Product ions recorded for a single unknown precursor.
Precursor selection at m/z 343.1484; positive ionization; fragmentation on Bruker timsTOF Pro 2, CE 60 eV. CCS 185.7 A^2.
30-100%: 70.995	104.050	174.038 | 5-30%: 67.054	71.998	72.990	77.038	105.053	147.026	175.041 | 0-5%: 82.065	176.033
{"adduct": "[M+H]+", "formula": "C19H22N2O2S", "name": "N-cyclopropyl-N-[(3-hydroxycyclobutyl)methyl]-2-(2-phenyl-1,3-thiazol-4-yl)acetamide", "smiles": "O=C(Cc1csc(-c2ccccc2)n1)N(CC1CC(O)C1)C1CC1"}
